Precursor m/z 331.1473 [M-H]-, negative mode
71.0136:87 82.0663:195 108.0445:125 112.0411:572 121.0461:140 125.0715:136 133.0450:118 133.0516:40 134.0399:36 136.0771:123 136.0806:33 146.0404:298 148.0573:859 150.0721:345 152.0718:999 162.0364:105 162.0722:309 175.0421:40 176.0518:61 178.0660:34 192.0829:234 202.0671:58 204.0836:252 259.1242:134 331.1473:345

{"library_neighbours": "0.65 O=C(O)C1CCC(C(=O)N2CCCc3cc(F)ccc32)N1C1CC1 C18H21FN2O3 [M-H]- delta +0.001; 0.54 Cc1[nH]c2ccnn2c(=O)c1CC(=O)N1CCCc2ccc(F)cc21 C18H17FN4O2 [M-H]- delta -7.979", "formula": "C18H21FN2O3", "fragments": "204.0836 C12H11FNO-, 192.0829 C11H11FNO-, 162.0722 C10H9FN-, 152.0718 C8H10NO2-, 150.0721 C9H9FN-, 148.0573 C9H7FN-, 146.0404 C9H5FN-, 82.0663 C5H8N-", "smiles": "N1(C2CC2)C(C(=O)O)CCC1C(=O)N1CCc2ccc(F)cc2C1", "instrument": "Bruker timsTOF Pro 2", "collision_energy": "40 eV", "ccs": "176.7"}
